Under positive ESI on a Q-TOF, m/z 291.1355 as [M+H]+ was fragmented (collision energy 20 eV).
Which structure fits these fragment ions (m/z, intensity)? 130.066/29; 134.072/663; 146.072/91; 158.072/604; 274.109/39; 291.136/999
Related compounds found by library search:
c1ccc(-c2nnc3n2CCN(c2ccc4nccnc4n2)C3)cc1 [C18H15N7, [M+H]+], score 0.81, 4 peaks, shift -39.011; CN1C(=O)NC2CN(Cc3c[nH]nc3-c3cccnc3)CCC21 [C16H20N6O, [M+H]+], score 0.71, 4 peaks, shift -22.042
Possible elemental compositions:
C16H14N6 (+0.8 ppm), C14H23ClO4 (-0.9 ppm), C9H20F2N2O6 (-2.5 ppm), C12H19F5O2 (-7.9 ppm); 28 CHNOPSFCl formulas within 10 ppm
Assigned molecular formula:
C16H14N6
What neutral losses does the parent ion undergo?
H3N (ammonia) to 274.109
Functional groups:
aniline nitrogen, benzene ring, pyridine, pyrazole
Compound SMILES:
c1cncc(-c2n[nH]cc2CNc2ccc3[nH]ncc3c2)c1
Identify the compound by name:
N-{[3-(pyridin-3-yl)-1H-pyrazol-4-yl]methyl}-1H-indazol-5-amine
